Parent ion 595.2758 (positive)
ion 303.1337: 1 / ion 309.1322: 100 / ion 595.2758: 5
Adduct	[2M+Na]+
Formula	C15H18N4O2
Instrument	Bruker timsTOF Pro 2
Collision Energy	stepped 20/40/60 eV
Ccs	234.4
